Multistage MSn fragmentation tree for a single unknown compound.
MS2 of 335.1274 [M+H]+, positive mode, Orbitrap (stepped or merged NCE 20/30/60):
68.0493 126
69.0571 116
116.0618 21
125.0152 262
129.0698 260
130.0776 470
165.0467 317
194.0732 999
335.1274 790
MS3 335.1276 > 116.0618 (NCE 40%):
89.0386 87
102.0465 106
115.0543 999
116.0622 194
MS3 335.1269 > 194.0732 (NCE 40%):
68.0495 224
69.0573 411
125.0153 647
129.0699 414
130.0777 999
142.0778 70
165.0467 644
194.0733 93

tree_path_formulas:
C16H20ClN4O2+ -(C7H12ClN4O2)-> C9H8+
C16H20ClN4O2+ -(C5H7N3O2)-> C11H13ClN+
Formula	C16H19ClN4O2
Smiles	O=C(O)Cn1cc(CCN2CCCC2c2cccc(Cl)c2)nn1
